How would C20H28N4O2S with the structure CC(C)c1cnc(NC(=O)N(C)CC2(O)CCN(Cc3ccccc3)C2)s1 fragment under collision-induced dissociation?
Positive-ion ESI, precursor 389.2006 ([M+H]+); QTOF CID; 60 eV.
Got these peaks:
mass_to_charge = [84.081,91.055,99.014,126.025,126.996,153.013,154.020,160.113,169.044]
height = [5,53,2,7,12,7,30,3,100]
assignment = ["C5H10N+","C7H7+","","C5H6N2S+","C4H3N2OS+","C6H5N2OS+","C6H6N2OS+","C11H14N+","C7H9N2OS+"]
Ion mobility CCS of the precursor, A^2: 192.7
